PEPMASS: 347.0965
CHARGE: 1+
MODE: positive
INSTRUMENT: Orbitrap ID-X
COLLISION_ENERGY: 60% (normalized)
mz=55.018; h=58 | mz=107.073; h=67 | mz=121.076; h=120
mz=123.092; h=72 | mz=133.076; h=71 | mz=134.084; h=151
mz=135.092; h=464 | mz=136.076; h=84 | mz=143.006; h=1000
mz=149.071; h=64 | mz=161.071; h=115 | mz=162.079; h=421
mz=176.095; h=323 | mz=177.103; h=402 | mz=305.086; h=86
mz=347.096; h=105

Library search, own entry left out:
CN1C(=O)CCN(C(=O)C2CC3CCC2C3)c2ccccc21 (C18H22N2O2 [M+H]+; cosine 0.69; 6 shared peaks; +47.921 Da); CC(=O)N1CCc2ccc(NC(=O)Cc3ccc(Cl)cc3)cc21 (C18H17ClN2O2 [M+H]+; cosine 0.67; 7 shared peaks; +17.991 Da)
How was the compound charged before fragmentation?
[M+H]+
Which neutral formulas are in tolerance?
C19H20ClO2P (+0.8 ppm), C18H16ClFN2O2 (+2.3 ppm), C16H21ClFO3P (-2.5 ppm), C8H14ClF3N8O2 (+3.4 ppm), C12H18ClF3N2O4 (-4.3 ppm); 53 CHNOPSFCl formulas within 5 ppm
Formula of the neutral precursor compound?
C18H16ClFN2O2
Assigned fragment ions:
177.103 C10H13N2O+; 176.095 C10H12N2O+; 162.079 C9H10N2O+; 143.006 C7H5ClF+; 135.092 C8H11N2+
SMILES:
CN1C(=O)CCc2cc(NC(=O)Cc3c(F)cccc3Cl)ccc21
What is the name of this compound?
2-(2-CHLORO-6-FLUOROPHENYL)-N-(1-METHYL-2-OXO-1,2,3,4-TETRAHYDROQUINOLIN-6-YL)ACETAMIDE
